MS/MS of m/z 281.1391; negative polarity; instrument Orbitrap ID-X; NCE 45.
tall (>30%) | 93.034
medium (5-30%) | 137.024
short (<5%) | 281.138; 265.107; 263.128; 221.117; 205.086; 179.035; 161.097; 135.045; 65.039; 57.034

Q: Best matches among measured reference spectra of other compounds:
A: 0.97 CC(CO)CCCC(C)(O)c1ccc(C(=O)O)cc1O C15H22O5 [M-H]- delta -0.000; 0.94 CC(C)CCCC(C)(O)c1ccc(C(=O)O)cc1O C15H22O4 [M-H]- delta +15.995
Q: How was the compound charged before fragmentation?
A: [M-H]-
Q: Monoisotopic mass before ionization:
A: 282.1467
Q: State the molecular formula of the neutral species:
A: C15H22O5
Q: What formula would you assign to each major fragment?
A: 179.035 C9H7O4-, 137.024 C7H5O3-, 93.034 C6H5O-
Q: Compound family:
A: Prenol lipids / Sesquiterpenoids
Q: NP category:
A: Terpenoids; Sesquiterpenoids
Q: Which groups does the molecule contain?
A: carboxylic acid; phenol; alcohol; benzene ring
Q: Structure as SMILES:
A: C(CCC(C)(O)c1ccc(C(=O)O)cc1O)C(C)(C)O
Q: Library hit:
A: Hydroxysydonic acid
Q: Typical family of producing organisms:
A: Trichocomaceae
